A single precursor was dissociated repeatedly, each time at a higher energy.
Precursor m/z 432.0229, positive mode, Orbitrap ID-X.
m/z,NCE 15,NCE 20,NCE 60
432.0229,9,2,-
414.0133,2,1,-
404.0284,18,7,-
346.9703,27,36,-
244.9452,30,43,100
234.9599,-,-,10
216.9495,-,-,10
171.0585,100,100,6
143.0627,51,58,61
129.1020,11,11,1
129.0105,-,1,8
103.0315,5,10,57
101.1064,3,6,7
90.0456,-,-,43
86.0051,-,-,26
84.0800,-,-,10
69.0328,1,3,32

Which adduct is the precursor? [M+H]+. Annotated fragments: 404.0284 C14H19IN3OS+; 346.9703 C11H12IN2OS+; 171.0585 C7H11N2OS+; 143.0627 C6H11N2S+; 129.1020 C6H13N2O+; 103.0315 C3H7N2S+; 90.0456 C7H6+; 86.0051 C3H4NS+. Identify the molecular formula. C15H18IN3O2S. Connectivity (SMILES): CCC1C(=O)NCCN1C(=S)NC(=O)c1ccc(C)c(I)c1.
